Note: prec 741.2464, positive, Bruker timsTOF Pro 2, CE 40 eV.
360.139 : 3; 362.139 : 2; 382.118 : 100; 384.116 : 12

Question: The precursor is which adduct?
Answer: [2M+Na]+
Question: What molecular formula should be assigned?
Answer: C20H22ClNO3
